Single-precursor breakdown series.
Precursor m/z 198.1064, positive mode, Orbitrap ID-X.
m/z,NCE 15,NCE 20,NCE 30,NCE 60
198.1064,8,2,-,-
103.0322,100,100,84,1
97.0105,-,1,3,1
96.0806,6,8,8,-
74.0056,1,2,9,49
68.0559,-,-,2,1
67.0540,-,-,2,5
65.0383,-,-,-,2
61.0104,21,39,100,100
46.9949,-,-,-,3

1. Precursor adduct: [M+H]+
2. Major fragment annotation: 103.0322 C3H7N2S+, 74.0056 C2H4NS+
3. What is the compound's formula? C9H15N3S
4. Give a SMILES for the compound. C#CC(C)(C)N1CN=C(SC)NC1
